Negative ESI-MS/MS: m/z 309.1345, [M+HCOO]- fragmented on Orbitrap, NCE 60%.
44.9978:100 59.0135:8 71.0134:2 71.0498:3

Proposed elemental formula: C15H20O4
Annotate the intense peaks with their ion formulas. 59.0135 C2H3O2-; 44.9978 CHO2-
Diagnostic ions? 59.0135 = acetate or sugar cross-ring ion
What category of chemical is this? Prenol lipids / Terpene lactones
How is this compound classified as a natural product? Terpenoids; Sesquiterpenoids
Moieties: lactone; alcohol
Proposed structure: C=C1CC2OC(=O)C(=C)C2C(O)C=C(C)CCC1O
Title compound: tatridin B
Q: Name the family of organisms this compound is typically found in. Asteraceae
